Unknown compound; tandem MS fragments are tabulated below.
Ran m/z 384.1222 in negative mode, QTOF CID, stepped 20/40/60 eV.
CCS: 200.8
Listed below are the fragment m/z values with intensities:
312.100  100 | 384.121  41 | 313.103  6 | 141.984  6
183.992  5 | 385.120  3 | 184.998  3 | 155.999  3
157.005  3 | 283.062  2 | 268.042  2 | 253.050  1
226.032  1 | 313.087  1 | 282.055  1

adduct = [M-H]-
neutral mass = 385.1292
formula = C18H24ClNO6
name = 3-[1-(3-chloro-4-ethoxy-5-methoxyphenyl)-N-(oxan-4-yl)formamido]propanoic acid
smiles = CCOc1c(Cl)cc(C(=O)N(CCC(=O)O)C2CCOCC2)cc1OC
